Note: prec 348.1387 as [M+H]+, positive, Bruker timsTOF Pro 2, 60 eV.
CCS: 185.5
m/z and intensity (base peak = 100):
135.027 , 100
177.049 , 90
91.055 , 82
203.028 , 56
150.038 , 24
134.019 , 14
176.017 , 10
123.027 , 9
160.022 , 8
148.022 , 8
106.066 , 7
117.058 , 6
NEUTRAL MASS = 347.1304
PRECURSOR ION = C17H22N3O3S+
FRAGMENTS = 203.028 C10H7N2OS+, 177.049 C9H9N2S+, 160.022 C9H6NS+, 117.058 C8H7N+, 106.066 C7H8N+, 91.055 C7H7+
FORMULA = C17H21N3O3S
RDBE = 9
GROUPS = alcohol, urea, benzene ring, thiazole
SMILES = C1(CO)(CNC(=O)Nc2nc(-c3ccccc3)cs2)CCOCC1
NAME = 1-{[4-(hydroxymethyl)oxan-4-yl]methyl}-3-(4-phenyl-1,3-thiazol-2-yl)urea
